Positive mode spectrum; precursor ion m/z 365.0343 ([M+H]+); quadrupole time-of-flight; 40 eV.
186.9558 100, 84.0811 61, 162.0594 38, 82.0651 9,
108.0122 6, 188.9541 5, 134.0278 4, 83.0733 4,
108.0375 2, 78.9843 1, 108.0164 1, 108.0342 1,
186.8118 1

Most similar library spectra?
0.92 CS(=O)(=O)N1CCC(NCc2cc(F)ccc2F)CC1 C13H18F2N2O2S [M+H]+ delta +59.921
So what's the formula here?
C13H18BrFN2O2S
Motif-indicating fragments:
84.0811 = tetrahydropyridinium (piperidine type)
Structural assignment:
CS(=O)(=O)N1CCC(NCc2cc(Br)ccc2F)CC1
